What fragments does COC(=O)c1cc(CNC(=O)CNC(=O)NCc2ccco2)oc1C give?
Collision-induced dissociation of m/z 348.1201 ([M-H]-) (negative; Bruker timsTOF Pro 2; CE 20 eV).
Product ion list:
225.0887[100] "C10H13N2O4-", 139.0400[15] "C7H7O3-", 136.0406[10] "C7H6NO2-", 168.0661[3] "C8H10NO3-", 226.0962[2]
